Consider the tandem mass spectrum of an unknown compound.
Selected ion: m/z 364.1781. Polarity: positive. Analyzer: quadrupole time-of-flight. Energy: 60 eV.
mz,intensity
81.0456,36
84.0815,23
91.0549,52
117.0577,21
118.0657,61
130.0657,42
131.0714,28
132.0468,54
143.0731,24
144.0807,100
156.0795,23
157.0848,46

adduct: [M+H]+
formula: C20H21N5O2
smiles: c1cccc2c1N(C(=O)c1cc(Cn3cccn3)on1)CC1CCCN1C2
